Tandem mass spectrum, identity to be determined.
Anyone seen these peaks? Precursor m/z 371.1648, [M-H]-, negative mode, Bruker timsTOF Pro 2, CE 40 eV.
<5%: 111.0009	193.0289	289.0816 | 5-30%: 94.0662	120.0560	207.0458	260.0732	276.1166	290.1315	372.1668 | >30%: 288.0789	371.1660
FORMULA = C20H25ClN4O
SMILES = C1(C(=O)NC(c2cccc(Cl)c2)C2CCCCC2)CCc2[nH]nnc2C1
